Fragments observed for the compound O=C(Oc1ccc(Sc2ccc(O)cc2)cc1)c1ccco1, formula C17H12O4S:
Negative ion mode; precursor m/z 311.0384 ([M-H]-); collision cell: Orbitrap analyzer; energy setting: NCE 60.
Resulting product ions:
123.9981 999
175.0213 41
184.0520 113
187.0210 26
188.0294 23
215.0162 58
216.0240 175
